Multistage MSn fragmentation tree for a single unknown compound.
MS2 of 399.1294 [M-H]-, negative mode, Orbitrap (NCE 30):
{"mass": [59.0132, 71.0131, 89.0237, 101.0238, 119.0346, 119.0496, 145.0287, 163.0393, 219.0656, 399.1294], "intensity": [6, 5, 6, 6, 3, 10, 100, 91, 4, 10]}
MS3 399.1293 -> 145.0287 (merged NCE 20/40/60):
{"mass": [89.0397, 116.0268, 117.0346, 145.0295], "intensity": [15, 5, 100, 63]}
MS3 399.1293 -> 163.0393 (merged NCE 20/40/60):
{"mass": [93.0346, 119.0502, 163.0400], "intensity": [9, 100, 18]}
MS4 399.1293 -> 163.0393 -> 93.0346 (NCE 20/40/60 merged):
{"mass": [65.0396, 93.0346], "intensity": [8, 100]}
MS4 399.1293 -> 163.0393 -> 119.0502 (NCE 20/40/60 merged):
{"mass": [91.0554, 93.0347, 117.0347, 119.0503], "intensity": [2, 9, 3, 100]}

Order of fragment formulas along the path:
C18H23O10- -(C9H18O8)-> C9H5O2-
C18H23O10- -(C9H16O7)-> C9H7O3- -(C3H2O2)-> C6H5O-
C18H23O10- -(C9H16O7)-> C9H7O3- -(CO2)-> C8H7O-
- Which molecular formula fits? C18H24O10
- State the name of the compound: Regaloside H
- Proposed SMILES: O=C(C=Cc1ccc(O)cc1)OC(CO)COC1OC(CO)C(O)C(O)C1O
- Taxonomic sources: Lilium pensylvanicum, Lilium mackliniae and 1 more
